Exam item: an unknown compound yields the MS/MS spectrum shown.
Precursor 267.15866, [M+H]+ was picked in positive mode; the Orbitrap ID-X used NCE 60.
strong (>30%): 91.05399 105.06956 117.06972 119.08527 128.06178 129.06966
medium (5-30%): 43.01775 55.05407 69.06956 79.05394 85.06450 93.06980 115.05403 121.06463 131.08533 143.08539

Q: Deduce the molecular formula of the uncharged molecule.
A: C15H22O4
Q: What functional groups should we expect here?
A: lactone, alcohol
Q: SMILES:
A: C=C1C(=O)OC2CC(C)=C(C(C)CCCO)C(O)C12
Q: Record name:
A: britannilactone
